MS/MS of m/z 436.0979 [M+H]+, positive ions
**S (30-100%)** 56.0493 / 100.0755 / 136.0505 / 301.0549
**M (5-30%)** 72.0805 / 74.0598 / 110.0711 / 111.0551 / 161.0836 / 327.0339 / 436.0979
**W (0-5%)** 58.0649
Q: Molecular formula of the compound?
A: C18H22BrN5O3
Q: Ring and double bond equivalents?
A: 10
Q: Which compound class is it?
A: N-phenylureas
Q: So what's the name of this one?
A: Rabusertib
Q: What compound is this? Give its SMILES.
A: Cc1cnc(NC(=O)Nc2cc(Br)c(C)cc2OCC2CNCCO2)cn1
Q: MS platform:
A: Orbitrap ID-X
Q: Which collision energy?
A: NCE 15/20/60 merged
